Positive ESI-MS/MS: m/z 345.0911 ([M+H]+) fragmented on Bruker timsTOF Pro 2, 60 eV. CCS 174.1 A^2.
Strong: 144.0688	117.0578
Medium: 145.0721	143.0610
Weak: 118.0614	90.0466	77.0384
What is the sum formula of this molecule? C17H16N2O4S
Which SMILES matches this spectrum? COc1ccc(OC)c(S(=O)(=O)Nc2cccc3cccnc23)c1
Exam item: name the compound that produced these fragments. 2,5-dimethoxy-N-(quinolin-8-yl)benzene-1-sulfonamide
